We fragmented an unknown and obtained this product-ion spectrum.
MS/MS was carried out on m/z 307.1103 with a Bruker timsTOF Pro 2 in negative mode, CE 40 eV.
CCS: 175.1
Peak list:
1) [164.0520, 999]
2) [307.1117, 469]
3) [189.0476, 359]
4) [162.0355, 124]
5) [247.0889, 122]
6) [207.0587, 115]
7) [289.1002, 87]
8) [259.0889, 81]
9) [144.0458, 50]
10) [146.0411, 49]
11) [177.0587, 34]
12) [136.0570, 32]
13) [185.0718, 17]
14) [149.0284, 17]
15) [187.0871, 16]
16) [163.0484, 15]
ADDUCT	[M-H]-
NEUTRAL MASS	308.1172
NEUTRAL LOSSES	H2O (water) to 289.1002
FORMULA	C15H17FN2O4
RDBE	8
GROUPS	amide, lactam, alcohol, benzene ring, aryl fluoride
NAME	7-fluoro-N-[3-(hydroxymethyl)oxolan-3-yl]-2-oxo-1,2,3,4-tetrahydroquinoline-6-carboxamide
SMILES	C1(CO)(NC(=O)c2cc3c(cc2F)NC(=O)CC3)CCOC1
